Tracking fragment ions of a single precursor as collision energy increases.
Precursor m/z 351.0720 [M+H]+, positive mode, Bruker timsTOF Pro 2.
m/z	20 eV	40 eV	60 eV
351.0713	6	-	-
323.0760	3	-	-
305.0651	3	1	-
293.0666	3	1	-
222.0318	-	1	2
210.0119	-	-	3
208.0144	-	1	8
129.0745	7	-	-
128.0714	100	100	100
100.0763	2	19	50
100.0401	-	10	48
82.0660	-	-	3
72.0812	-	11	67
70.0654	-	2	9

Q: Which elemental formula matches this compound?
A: C14H14ClF3N2O3
Q: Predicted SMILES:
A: CN(CC(=O)Nc1ccc(Cl)c(C(F)(F)F)c1)C1CCOC1=O
